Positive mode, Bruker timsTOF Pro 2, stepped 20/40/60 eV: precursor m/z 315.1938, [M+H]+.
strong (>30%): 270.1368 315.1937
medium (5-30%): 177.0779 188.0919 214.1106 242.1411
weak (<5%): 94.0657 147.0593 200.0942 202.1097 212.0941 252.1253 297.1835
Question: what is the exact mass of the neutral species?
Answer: 314.1855
Question: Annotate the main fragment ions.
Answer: 270.1368 C14H16N5O+, 252.1253 C14H14N5+, 242.1411 C13H16N5+, 214.1106 C11H12N5+, 188.0919 C9H10N5+
Question: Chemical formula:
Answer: C16H22N6O
Question: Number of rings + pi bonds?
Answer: 9
Question: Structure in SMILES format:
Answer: CCNC(=O)C1CCCN(c2ccc(-n3ccc(C)n3)nn2)C1
